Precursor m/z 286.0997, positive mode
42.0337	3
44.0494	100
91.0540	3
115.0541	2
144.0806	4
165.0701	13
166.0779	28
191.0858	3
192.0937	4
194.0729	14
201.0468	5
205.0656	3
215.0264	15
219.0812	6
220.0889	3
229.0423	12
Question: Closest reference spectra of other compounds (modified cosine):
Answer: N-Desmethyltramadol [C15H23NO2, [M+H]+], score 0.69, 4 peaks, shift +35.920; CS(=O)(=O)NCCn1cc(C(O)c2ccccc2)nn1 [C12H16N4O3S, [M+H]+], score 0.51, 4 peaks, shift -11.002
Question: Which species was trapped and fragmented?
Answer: [M+H]+
Question: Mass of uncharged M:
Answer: 285.0920
Question: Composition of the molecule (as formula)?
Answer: C17H16ClNO
Question: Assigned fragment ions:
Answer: 215.0264 C13H8ClO+; 194.0729 C11H13ClN+; 166.0779 C13H10+; 165.0701 C13H9+; 44.0494 C2H6N+
Question: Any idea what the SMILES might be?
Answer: CN1CC2c3ccccc3Oc3ccc(Cl)cc3C2C1
Question: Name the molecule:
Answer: Asenapine
Question: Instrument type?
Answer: Orbitrap ID-X
Question: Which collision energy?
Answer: NCE 60
